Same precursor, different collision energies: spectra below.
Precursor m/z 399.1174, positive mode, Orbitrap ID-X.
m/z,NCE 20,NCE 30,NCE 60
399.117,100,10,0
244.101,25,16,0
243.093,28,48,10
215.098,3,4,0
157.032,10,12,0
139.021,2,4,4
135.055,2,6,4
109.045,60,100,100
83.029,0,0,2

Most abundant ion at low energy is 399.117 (C21H20FN2O3S+); at high energy it is 109.045 (C7H6F+).
ADDUCT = [M+H]+
FRAGMENTS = 243.093 C14H12FN2O+; 157.032 C7H9O2S+; 109.045 C7H6F+
FORMULA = C21H19FN2O3S
SMILES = Cc1ccc(S(=O)(=O)NN=Cc2ccc(OCc3ccccc3F)cc2)cc1
